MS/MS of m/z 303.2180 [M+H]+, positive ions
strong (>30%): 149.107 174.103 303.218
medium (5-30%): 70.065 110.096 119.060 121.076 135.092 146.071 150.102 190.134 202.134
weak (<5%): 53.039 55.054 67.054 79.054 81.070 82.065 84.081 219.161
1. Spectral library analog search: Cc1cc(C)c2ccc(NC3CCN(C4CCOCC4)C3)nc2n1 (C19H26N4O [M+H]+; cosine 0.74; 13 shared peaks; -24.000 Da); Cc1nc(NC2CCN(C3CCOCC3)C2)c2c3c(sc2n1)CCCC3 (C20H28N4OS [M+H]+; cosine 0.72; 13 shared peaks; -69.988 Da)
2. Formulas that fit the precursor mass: C17H26N4O (+0.2 ppm), C14H27FN4O2 (-3.6 ppm), C16H30O5 (+4.6 ppm); 5 CHNOPSFCl formulas within 5 ppm
3. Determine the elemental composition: C17H26N4O
4. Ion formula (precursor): C17H27N4O+
5. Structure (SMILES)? c1nc2c(c(NC3CCN(C4CCOCC4)C3)n1)CCCC2
6. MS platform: Orbitrap ID-X, MSn scans merged into one pseudo-MS2
7. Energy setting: NCE 20/30/40/60 merged
